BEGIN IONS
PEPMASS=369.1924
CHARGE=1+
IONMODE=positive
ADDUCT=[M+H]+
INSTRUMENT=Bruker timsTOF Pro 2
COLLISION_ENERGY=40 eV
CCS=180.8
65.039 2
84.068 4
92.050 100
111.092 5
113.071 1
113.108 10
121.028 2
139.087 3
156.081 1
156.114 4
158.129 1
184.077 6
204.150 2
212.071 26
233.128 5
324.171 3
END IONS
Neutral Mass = 368.1848
Formula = C20H24N4O3
Groups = amide; tertiary amine; benzene ring; pyridine; piperazine
Smiles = CC(C(N)=O)N1CCN(C(=O)c2ccccc2OCc2cccnc2)CC1
